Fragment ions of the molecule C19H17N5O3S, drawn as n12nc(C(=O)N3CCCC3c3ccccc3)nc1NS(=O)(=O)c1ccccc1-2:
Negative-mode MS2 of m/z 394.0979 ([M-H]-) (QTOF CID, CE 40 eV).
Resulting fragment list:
strong (>30%): 118.029 156.044 330.136 [C19H16N5O-] 334.119 346.130
medium (5-30%): 102.035 [C7H4N-] 132.033 [C5H2N5-] 133.041 157.052 [C8H5N4-] 172.039 173.037 318.136 [C18H16N5O-] 394.098 [C19H16N5O3S-]
weak (<5%): 142.041 [C8H4N3-] 158.037 165.996 259.099 [C16H11N4-] 262.098
